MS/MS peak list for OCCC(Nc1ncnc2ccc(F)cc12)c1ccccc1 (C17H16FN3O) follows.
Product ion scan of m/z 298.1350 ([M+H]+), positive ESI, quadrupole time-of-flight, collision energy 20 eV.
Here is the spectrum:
strong (>30%): 164.063 [C8H7FN3+] 298.136 [C17H17FN3O+]
medium (5-30%): 105.070 [C8H9+] 91.055 [C7H7+]
weak (<5%): 117.070 [C9H9+]
CCS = 169.5
